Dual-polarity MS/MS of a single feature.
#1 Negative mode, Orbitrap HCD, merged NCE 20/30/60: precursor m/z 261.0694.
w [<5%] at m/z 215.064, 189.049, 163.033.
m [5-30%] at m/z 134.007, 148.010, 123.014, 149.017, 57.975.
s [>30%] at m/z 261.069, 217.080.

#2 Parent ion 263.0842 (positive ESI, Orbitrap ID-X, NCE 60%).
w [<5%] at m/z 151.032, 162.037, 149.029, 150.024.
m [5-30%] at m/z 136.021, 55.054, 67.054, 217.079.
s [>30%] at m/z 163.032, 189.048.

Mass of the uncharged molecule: 262.0767 from 261.0694 as [M-H]-; 262.0769 from 263.0842 as [M+H]+.
Q: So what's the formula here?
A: C13H14N2O2S
Q: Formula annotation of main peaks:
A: from the [M+H]+ precursor, 189.048 C10H9N2S+; 163.032 C8H7N2S+; 136.021 C7H6NS+; 67.054 C5H7+; 55.054 C4H7+
Q: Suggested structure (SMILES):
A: O=C(O)C1CCN(c2nc3ccccc3s2)CC1
